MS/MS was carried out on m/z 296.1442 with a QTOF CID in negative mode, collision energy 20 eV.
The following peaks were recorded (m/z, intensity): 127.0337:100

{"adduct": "[M-H]-", "formula": "C14H23N3O2S", "fragments": "127.0337 C5H7N2S-", "groups": "alcohol; urea; thiazole", "smiles": "C(O)CC1(CNC(=O)Nc2nc(C)c(C)s2)CCCC1"}
